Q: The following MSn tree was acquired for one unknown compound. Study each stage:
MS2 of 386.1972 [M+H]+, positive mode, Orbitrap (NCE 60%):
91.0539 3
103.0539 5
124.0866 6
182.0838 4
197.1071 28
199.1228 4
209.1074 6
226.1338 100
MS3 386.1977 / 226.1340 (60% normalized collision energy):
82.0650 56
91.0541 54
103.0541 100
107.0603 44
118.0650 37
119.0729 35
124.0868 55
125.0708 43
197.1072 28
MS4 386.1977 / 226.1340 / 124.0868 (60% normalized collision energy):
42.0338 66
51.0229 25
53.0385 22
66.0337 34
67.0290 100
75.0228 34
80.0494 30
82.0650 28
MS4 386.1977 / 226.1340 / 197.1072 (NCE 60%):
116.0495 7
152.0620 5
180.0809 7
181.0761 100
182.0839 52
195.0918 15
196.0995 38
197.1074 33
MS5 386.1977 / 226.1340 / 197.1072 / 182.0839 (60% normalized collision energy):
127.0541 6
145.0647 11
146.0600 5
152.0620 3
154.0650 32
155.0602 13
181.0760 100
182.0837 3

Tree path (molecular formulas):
C23H24N5O+, minus C9H8N2O gives C14H16N3+, minus C8H6 gives C6H10N3+
C23H24N5O+, minus C9H8N2O gives C14H16N3+, minus CH3N gives C13H13N2+, minus CH3 gives C12H10N2+
{"formula": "C23H23N5O", "smiles": "Cc1cc(C)nc(NC(Cc2ccccc2)C(=O)Nc2cccc3[nH]ccc23)n1"}
